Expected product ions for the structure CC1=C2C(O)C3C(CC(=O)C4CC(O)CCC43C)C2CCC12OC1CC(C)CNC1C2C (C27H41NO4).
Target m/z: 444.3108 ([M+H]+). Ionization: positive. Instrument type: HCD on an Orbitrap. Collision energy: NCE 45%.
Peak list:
67.0537 18
84.0802 32
85.0642 12
102.0907 15
109.1006 57
114.0907 71
126.1271 25
444.3102 100
